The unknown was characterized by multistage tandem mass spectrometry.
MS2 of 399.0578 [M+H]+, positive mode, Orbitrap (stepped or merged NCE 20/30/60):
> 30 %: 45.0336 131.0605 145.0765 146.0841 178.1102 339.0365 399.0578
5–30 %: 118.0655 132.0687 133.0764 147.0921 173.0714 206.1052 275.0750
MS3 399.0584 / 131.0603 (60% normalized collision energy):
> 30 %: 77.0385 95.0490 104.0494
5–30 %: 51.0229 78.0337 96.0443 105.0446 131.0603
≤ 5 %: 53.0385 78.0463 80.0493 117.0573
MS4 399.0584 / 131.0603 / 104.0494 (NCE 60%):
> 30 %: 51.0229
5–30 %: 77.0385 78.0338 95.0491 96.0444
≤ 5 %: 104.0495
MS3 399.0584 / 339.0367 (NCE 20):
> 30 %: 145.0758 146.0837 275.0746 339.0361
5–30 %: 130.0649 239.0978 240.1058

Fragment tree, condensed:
C17H17ClFN2O4S+, minus C9H10ClFO4S gives C8H7N2+, minus CHN gives C7H6N+
C17H17ClFN2O4S+, minus C2H4O2 gives C15H13ClFN2O2S+
Formula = C17H16ClFN2O4S
Smiles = COCC(=O)N1CCc2c(NS(=O)(=O)c3cc(F)ccc3Cl)cccc21
